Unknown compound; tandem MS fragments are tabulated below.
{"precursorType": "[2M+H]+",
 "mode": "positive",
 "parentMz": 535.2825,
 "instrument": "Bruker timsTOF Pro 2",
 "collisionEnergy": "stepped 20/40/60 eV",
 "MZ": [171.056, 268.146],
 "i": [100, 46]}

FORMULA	C16H17N3O
NAME	7-[2-(1H-pyrazol-1-yl)benzoyl]-7-azabicyclo[2.2.1]heptane
SMILES	O=C(c1ccccc1-n1cccn1)N1C2CCC1CC2
